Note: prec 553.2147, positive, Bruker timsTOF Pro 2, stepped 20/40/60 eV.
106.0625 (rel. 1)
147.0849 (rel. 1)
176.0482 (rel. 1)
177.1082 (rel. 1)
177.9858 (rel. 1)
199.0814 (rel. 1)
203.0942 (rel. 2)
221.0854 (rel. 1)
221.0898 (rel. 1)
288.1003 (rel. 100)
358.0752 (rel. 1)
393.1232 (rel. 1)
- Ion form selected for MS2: [2M+Na]+
- Predicted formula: C14H16FNO3
- Title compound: 1-[2-(4-fluorophenyl)acetamido]cyclopentane-1-carboxylic acid
- SMILES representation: O=C(Cc1ccc(F)cc1)NC1(C(=O)O)CCCC1
